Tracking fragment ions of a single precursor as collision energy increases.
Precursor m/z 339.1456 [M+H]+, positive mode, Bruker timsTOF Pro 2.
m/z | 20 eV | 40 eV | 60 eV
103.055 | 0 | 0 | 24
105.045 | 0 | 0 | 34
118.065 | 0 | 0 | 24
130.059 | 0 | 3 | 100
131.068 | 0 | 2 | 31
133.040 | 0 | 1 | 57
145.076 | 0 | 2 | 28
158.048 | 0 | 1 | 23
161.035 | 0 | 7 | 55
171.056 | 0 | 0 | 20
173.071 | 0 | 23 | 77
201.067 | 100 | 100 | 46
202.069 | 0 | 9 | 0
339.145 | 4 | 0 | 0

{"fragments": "201.067 C11H9N2O2+; 173.071 C10H9N2O+; 171.056 C10H7N2O+; 161.035 C8H5N2O2+; 158.048 C9H6N2O+; 145.076 C9H9N2+; 133.040 C7H5N2O+; 105.045 C6H5N2+", "formula": "C18H18N4O3", "smiles": "CN(Cc1cccc(=O)[nH]1)C(=O)c1ccc2c(c1)[nH]c(=O)n2C1CC1"}
